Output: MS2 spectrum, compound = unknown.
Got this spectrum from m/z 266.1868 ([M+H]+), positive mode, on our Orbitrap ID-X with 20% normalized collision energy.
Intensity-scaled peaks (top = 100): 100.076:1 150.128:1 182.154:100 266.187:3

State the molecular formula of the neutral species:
C14H23N3O2
Structure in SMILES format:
COC1CC(c2nnc(C)o2)N(CC2CCCC2)C1
